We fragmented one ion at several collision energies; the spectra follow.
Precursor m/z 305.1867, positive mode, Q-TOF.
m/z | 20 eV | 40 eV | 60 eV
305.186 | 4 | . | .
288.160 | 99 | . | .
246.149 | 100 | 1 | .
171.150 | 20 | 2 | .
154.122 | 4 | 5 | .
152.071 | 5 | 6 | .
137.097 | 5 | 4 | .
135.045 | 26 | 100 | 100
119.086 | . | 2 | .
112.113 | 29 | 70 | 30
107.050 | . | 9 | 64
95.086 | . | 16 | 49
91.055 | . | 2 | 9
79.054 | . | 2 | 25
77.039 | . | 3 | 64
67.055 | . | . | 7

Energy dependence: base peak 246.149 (C15H20NO2+) at low CE -> 135.045 (C8H7O2+) at high CE.
- What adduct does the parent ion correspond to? [M+H]+
- Annotate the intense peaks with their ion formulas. 288.160 C17H22NO3+; 246.149 C15H20NO2+; 171.150 C9H19N2O+; 135.045 C8H7O2+; 112.113 C7H14N+; 107.050 C7H7O+; 95.086 C7H11+; 79.054 C6H7+
- Which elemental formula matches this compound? C17H24N2O3
- Best-matching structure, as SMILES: Cc1ccc(O)c(C(=O)NC(CC(N)=O)C2CCCCC2)c1
